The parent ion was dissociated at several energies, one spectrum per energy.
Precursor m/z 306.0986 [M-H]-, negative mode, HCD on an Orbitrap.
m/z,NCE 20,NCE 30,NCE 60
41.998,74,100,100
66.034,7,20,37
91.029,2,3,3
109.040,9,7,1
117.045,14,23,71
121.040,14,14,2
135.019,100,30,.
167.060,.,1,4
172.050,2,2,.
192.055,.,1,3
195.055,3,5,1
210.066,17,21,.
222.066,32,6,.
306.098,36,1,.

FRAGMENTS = 222.066 C13H8N3O-, 210.066 C12H8N3O-, 121.040 C6H5N2O-, 117.045 C7H5N2-, 66.034 C4H4N-, 41.998 CNO-
FORMULA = C16H13N5O2
SMILES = Cc1nc(Cn2cccc2C(=O)Nc2cccc(C#N)c2)no1
